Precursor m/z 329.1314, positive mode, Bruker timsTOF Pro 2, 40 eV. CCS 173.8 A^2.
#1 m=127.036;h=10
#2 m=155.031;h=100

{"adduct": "[M+H]+", "formula": "C15H18F2N2O4", "precursor_ion": "C15H19F2N2O4+", "rdbe": "7", "smiles": "Cc1cc(F)c(C(=O)N2CC(O)C(N(C)CC(=O)O)C2)cc1F", "name": "2-{[(4R)-1-(2,5-difluoro-4-methylbenzoyl)-4-hydroxypyrrolidin-3-yl](methyl)amino}acetic acid"}
